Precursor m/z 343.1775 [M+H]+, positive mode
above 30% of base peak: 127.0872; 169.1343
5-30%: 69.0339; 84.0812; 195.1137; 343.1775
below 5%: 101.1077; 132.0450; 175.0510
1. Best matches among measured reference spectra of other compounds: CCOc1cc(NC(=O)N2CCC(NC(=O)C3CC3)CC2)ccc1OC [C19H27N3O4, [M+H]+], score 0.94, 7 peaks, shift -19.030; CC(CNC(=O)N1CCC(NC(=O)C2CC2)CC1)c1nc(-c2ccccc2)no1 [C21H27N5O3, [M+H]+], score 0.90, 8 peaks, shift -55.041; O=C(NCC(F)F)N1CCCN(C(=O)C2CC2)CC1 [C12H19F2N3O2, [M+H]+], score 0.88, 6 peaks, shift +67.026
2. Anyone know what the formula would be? C18H22N4O3
3. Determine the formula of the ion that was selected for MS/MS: C18H23N4O3+
4. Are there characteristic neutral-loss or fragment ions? 84.0812 = tetrahydropyridinium (piperidine type)
5. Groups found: amide; urea; benzene ring; piperidine
6. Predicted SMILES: o1nc(CNC(=O)N2CCC(NC(=O)C3CC3)CC2)c2ccccc12
7. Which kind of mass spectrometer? Bruker timsTOF Pro 2
8. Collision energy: 20/40/60 eV combined
9. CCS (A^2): 180.4
